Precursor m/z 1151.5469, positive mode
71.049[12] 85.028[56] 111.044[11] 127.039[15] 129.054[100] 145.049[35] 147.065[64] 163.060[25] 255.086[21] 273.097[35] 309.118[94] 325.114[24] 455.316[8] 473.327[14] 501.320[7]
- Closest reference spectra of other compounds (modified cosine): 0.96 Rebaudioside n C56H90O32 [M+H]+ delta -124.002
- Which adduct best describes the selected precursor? [M+H]+
- Formula: C54H86O26
- Main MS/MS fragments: 309.118 C12H21O9+; 147.065 C6H11O4+; 145.049 C6H9O4+; 129.054 C6H9O3+; 85.028 C4H5O2+
- Name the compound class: Prenol lipids / Terpene glycosides
- Which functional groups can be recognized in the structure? carboxylic acid, ester, alcohol, glycoside
- Putative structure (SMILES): CC1OC(OC2C(CO)OC(OCC3OC(OC(=O)C45CCC6(C)C(=CCC7C8(C)CC(O)C(O)C(C)(C(=O)O)C8CCC76C)C4CC(C)(C)CC5O)C(OC4OC(CO)C(O)C(O)C4O)C(O)C3O)C(O)C2O)C(O)C(O)C1O
- Which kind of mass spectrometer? Orbitrap ID-X
- Which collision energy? NCE 20%
